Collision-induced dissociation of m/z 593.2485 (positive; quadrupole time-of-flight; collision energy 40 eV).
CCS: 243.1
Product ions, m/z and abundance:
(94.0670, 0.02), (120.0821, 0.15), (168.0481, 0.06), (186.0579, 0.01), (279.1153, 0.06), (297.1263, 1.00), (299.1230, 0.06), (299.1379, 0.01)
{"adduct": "[2M+H]+", "formula": "C14H20N2O3S", "smiles": "C1(C2(O)CN(S(=O)(=O)c3cccc(N(C)C)c3)C2)CC1"}
